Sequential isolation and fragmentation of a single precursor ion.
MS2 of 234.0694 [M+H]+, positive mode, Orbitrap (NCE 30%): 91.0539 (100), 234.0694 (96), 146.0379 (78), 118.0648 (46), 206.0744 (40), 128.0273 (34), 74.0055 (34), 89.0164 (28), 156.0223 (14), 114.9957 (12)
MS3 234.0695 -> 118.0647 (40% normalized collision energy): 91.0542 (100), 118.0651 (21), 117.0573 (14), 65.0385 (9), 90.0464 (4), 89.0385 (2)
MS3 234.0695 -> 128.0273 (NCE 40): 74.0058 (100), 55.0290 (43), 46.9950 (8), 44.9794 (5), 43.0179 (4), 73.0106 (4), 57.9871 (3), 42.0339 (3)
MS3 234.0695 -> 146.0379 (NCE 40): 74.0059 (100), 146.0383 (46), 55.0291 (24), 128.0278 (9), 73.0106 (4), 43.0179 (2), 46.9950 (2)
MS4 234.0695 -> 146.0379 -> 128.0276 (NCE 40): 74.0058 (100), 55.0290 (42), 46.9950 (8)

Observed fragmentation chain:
C11H12N3OS+ -(C7H6O)-> C4H6N3S+
Formula: C11H11N3OS
Name: 6-Benzyl-3-(methylsulfanyl)-1,2,4-triazin-5(2H)-one
Smiles: CSc1nc(=O)c(Cc2ccccc2)n[nH]1
